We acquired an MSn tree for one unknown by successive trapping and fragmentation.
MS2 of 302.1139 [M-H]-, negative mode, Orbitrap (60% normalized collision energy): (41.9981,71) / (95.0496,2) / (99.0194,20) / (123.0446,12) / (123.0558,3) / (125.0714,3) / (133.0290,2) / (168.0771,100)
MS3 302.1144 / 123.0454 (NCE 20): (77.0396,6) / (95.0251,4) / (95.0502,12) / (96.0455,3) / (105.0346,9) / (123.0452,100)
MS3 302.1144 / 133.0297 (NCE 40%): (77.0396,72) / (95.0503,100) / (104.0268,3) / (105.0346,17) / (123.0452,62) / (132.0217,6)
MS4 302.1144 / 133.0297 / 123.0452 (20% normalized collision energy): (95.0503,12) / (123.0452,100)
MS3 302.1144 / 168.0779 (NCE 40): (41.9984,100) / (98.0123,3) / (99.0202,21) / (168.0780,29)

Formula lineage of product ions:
C15H16N3O4-, minus C8H9N3O2 gives C7H7O2-
C15H16N3O4-, minus C7H11N3O2 gives C8H5O2-
C15H16N3O4-, minus C8H6O2 gives C7H10N3O2-
{"formula": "C15H17N3O4", "smiles": "O=C1NC(=O)C2(CCCN(C(=O)Cc3ccc(O)cc3)C2)N1"}
